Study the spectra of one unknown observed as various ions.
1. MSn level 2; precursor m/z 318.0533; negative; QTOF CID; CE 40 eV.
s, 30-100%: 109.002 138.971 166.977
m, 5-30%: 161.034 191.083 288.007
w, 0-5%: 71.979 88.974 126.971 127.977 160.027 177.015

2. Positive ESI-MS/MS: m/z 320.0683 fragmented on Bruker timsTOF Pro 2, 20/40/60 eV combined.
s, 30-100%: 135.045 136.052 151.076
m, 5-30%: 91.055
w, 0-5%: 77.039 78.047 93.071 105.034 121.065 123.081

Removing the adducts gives 319.0606 from 318.0533 as [M-H]-, 319.0610 from 320.0683 as [M+H]+.
Q: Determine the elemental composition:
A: C12H12F3N3O2S
Q: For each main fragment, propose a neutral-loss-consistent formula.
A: from the [M+H]+ precursor, 151.076 C9H11O2+, 135.045 C8H7O2+
Q: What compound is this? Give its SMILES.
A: COc1cccc(CNc2nnc(C(F)(F)F)s2)c1OC
